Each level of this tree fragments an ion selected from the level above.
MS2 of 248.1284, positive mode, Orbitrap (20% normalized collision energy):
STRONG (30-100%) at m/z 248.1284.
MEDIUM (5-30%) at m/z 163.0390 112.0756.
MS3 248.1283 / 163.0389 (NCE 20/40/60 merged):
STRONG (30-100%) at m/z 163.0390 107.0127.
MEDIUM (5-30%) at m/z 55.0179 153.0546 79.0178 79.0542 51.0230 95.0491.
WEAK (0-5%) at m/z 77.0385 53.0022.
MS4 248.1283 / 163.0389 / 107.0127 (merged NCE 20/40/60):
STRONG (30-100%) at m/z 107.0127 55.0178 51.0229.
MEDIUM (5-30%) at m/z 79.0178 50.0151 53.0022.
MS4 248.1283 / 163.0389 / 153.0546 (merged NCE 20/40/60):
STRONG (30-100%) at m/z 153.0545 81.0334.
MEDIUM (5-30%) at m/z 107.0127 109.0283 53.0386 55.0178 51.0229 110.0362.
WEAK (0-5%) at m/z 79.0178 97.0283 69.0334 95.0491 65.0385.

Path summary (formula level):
C14H18NO3+, minus C5H11N gives C9H7O3+, minus C3H4O gives C6H3O2+
adduct	[M+H]+
formula	C14H17NO3
smiles	O=C(c1ccc2c(c1)OCCO2)N1CCCCC1
